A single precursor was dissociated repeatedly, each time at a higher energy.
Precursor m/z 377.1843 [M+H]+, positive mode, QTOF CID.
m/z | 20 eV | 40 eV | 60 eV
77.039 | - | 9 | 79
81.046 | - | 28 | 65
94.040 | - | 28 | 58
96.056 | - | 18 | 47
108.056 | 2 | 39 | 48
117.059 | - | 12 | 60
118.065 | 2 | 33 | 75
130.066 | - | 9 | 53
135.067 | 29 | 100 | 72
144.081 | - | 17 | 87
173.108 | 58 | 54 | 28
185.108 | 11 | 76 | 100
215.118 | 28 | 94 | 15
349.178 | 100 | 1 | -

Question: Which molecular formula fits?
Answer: C19H20N8O
Question: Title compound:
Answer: 3-(3,5-dimethyl-1-phenyl-1H-pyrazol-4-yl)-4-{[1,2,3,4]tetrazolo[1,5-a]pyrazin-8-yl}morpholine
Question: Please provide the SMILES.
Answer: Cc1nn(-c2ccccc2)c(C)c1C1COCCN1c1nccn2nnnc12
